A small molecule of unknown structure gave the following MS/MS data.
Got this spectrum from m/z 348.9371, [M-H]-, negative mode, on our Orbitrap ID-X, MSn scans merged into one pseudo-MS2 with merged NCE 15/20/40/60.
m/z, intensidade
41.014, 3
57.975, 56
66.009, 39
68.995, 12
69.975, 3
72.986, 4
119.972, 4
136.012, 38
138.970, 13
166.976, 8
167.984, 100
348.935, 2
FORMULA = C10H6BrF3N4S
SMILES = FC(F)(F)c1nnc2n1NC(c1ccc(Br)cc1)S2
